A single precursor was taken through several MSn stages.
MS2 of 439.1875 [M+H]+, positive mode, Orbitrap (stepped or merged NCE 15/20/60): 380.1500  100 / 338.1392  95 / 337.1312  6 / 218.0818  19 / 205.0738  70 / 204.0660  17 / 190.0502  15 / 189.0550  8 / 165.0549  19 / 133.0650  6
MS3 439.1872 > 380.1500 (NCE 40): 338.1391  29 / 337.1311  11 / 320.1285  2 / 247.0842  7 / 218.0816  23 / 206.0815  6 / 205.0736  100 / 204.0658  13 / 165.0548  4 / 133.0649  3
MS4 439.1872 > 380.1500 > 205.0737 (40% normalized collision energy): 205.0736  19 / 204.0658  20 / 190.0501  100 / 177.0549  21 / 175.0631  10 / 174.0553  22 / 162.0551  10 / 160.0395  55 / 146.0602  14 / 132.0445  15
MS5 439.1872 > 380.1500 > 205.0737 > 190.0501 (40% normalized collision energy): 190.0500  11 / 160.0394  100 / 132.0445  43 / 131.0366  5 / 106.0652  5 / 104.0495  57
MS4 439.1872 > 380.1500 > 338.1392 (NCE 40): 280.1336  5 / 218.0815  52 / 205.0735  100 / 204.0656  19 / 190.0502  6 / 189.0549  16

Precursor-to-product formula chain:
C24H27N2O6+ -(C2H5NO)-> C22H22NO5+ -(C11H11O2)-> C11H11NO3+ -(CH3)-> C10H8NO3+
C24H27N2O6+ -(C2H5NO)-> C22H22NO5+ -(C2H2O)-> C20H20NO4+
1. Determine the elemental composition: C24H26N2O6
2. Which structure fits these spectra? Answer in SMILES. COc1cc(CC(=CNC(C)=O)N(CC(=O)Cc2ccccc2)C(C)=O)cc2c1OCO2
3. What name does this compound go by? Brasiliamide A
